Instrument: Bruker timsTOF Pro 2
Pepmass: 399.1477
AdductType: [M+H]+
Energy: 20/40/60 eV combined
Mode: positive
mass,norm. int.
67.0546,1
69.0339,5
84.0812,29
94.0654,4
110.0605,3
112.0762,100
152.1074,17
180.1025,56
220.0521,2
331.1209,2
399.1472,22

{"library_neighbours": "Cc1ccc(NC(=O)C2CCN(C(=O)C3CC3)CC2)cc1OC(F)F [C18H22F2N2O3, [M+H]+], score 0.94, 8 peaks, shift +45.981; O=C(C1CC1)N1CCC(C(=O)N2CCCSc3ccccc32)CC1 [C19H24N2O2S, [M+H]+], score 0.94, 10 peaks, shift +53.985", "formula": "C22H23ClN2O3", "fragments": "180.1025 C10H14NO2+; 152.1074 C9H14NO+; 112.0762 C6H10NO+; 110.0605 C6H8NO+; 94.0654 C6H8N+; 84.0812 C5H10N+; 69.0339 C4H5O+", "diagnostic_ions": "84.0812 = tetrahydropyridinium (piperidine type)", "smiles": "O=C(Nc1ccccc1Oc1ccccc1Cl)C1CCN(C(=O)C2CC2)CC1"}
